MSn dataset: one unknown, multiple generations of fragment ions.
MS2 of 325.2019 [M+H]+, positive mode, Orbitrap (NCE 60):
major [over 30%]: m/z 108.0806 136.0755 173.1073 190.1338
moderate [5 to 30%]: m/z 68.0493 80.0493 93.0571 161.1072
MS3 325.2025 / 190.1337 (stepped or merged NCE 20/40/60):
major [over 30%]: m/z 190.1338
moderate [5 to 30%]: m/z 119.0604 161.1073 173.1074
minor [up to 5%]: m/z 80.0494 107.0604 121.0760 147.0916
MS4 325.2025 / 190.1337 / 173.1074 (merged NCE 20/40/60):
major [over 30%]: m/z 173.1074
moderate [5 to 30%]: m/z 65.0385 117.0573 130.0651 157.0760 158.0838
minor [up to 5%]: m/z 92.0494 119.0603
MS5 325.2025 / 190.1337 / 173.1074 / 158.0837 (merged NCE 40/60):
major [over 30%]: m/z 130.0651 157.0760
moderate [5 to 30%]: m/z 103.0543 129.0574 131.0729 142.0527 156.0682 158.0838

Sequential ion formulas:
C19H25N4O+, minus C8H9NO gives C11H16N3+, minus H3N gives C11H13N2+, minus CH3 gives C10H10N2+
FORMULA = C19H24N4O
SMILES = CC(C)c1[nH]ccc1C(=O)N1Cc2ncccc2N2CCCC2C1
